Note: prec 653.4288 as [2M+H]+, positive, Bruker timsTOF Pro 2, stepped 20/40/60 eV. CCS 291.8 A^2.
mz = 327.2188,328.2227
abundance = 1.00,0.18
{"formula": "C19H26N4O", "precursor_ion": "C38H53N8O2+"}
